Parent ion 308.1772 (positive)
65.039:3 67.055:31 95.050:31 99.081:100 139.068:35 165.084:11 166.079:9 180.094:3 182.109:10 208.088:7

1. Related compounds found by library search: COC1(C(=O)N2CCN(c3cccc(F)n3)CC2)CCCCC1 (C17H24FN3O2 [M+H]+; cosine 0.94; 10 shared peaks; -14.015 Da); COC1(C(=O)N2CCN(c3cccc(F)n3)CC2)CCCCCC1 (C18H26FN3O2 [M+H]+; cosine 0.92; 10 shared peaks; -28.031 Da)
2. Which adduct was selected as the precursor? [M+H]+
3. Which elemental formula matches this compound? C16H22FN3O2
4. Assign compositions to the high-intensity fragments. 182.109 C9H13FN3+; 165.084 C9H10FN2+; 139.068 C7H8FN2+; 99.081 C6H11O+; 67.055 C5H7+
5. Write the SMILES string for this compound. C1CCC(OC)(C(=O)N2CCN(c3ccc(F)cn3)CC2)C1
6. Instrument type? Bruker timsTOF Pro 2
7. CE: 40 eV
8. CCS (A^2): 167.5
